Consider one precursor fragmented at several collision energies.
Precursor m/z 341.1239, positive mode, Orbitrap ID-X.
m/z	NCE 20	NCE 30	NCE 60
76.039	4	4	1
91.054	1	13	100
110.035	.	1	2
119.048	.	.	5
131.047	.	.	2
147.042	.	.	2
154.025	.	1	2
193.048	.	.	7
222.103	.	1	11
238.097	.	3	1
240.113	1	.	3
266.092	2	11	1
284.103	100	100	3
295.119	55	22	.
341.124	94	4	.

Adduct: [M+H]+
Peak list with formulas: 295.119 C16H15N4O2+, 266.092 C15H12N3O2+, 222.103 C14H12N3+, 91.054 C7H7+
Formula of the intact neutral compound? C17H16N4O4
Canonical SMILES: O=C(O)CNC(=O)c1c(=O)cc(CCc2ccccc2)n2[nH]cnc12
Compound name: Enarodustat
